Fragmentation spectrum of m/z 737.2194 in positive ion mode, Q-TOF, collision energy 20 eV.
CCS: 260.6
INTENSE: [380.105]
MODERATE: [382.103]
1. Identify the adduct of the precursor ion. [2M+Na]+
2. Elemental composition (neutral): C18H19N3O3S
